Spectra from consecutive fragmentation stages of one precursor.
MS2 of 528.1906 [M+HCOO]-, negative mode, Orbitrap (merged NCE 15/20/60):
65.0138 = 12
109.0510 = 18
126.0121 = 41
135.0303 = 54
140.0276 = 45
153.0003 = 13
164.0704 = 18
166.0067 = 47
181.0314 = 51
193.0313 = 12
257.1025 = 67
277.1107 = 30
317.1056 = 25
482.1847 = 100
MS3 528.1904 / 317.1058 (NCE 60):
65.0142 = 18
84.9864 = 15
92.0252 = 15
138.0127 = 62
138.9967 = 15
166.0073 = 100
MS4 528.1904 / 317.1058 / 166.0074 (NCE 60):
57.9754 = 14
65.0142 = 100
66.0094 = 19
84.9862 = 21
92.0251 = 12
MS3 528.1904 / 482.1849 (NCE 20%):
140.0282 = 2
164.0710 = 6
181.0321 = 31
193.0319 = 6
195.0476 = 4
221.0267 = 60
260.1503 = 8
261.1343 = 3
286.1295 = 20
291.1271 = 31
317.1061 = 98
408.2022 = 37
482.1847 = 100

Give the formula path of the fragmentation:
C25H30N5O6S-, minus CH2O2 gives C24H28N5O4S-
- What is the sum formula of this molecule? C24H29N5O4S
- Known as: ETHYL 4-[2-({6-[4-(CYCLOPROPYLCARBAMOYL)PIPERIDIN-1-YL]PYRIMIDIN-4-YL}SULFANYL)ACETAMIDO]BENZOATE
- Structure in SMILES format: CCOC(=O)c1ccc(NC(=O)CSc2cc(N3CCC(C(=O)NC4CC4)CC3)ncn2)cc1
